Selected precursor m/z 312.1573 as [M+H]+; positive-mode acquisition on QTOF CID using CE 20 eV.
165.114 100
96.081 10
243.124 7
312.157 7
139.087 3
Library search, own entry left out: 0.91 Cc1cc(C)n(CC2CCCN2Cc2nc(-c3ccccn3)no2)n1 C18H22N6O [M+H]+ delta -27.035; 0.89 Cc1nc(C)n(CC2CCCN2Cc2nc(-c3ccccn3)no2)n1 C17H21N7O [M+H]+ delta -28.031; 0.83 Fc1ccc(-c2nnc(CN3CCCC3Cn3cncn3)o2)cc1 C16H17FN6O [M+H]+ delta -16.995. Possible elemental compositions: C15H17N7O (+1.8 ppm), C9H19F2N7O3 (-5.5 ppm), C10H17F4N7 (+6.0 ppm); 31 CHNOPSFCl formulas within 10 ppm. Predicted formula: C15H17N7O. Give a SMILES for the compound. c1ccc(-c2noc(CN3CCCC3Cn3cncn3)n2)nc1.
